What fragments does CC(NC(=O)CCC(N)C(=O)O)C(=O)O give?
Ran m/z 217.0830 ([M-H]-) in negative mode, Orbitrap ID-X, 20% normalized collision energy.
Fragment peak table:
data <- data.frame(productMz = c(88.0399, 128.0348, 155.0821, 181.0613, 199.0717, 217.0824),
  intensity = c(37, 100, 9, 10, 16, 3),
  ion = c("C3H6NO2-", "C5H6NO3-", "C7H11N2O2-", "C8H9N2O3-", "C8H11N2O4-", "C8H13N2O5-"))
